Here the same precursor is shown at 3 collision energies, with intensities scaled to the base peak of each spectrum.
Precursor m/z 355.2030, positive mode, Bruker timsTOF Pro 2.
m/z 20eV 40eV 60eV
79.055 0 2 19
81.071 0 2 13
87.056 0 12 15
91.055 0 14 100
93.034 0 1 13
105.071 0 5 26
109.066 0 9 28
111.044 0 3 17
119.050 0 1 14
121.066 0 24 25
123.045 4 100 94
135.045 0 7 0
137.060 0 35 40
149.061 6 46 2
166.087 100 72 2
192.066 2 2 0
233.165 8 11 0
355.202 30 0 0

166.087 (C9H12NO2+) rules the low-energy spectrum, and 91.055 (C7H7+) rules the high-energy one.
1. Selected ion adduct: [M+H]+
2. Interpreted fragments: 233.165 C14H21N2O+, 166.087 C9H12NO2+, 149.061 C9H9O2+, 137.060 C8H9O2+, 123.045 C7H7O2+, 121.066 C8H9O+, 119.050 C8H7O+, 111.044 C6H7O2+
3. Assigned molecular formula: C21H26N2O3
4. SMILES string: CC(C)(CNC(=O)N1CCOc2cc(O)ccc2C1)Cc1ccccc1
5. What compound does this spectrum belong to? N-(2,2-dimethyl-3-phenylpropyl)-8-hydroxy-2,3,4,5-tetrahydro-1,4-benzoxazepine-4-carboxamide
